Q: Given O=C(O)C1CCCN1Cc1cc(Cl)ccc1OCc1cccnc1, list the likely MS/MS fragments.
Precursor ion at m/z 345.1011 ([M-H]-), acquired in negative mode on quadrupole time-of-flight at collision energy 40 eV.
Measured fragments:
- S [over 30%]: 140.004
- M [5 to 30%]: 92.051 151.991 156.021 208.053
- W [up to 5%]: 78.035 108.045 114.057 125.017 153.010 154.005 230.039
